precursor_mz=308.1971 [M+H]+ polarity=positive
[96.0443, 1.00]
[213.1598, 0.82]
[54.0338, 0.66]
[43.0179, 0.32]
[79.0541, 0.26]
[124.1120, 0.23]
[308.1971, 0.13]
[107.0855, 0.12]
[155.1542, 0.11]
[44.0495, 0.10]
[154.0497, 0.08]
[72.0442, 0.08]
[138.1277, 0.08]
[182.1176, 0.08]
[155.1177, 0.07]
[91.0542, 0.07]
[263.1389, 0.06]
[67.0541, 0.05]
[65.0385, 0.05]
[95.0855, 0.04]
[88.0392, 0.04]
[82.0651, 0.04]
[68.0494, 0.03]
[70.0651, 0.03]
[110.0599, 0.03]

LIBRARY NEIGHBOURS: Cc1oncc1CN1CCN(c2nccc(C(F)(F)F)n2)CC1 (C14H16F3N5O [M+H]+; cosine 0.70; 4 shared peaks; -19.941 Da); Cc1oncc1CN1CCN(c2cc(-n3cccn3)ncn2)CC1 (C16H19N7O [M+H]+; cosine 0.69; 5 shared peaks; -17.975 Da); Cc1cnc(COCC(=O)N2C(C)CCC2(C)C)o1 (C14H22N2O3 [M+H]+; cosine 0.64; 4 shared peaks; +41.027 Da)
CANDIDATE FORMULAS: C16H25N3O3 (+0.8 ppm), C9H25N9OS (-1.5 ppm), C13H26FN3O4 (-3.0 ppm), C10H26N7O2P (+4.1 ppm); 7 CHNOPSFCl formulas within 5 ppm
FORMULA: C16H25N3O3
SMILES: C(=O)(COCc1ncc(C)o1)N1CCC2(CCCN2C)CC1
INSTRUMENT: Orbitrap ID-X, MSn scans merged into one pseudo-MS2
COLLISION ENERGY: stepped or merged NCE 20/30/40/60
